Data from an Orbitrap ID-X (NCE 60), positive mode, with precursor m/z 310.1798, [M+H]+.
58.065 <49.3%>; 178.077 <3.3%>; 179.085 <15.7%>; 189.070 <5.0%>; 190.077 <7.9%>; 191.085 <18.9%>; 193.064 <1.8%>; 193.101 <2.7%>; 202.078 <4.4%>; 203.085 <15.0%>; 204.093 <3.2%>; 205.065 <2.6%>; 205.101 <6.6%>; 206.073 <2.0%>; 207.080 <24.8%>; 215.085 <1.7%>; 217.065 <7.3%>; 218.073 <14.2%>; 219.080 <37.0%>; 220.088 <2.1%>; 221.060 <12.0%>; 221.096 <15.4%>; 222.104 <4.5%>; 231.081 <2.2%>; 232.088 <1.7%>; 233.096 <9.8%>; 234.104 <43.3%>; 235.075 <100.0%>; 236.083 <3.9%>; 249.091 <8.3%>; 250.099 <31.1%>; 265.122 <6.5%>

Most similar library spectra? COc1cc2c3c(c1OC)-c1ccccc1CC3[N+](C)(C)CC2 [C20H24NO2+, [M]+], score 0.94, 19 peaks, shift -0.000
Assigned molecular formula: C20H23NO2
Key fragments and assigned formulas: 250.099 C17H14O2+; 235.075 C16H11O2+; 234.104 C17H14O+; 219.080 C16H11O+; 58.065 C3H8N+
Precursor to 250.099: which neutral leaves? C3H10N
What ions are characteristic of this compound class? 58.065 = dimethyliminium
Natural-product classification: Alkaloids / Tyrosine alkaloids / Aporphine alkaloids
Annotated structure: COc1cc(CCN(C)C)c2ccc3ccccc3c2c1OC
Compound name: Atherosperminine
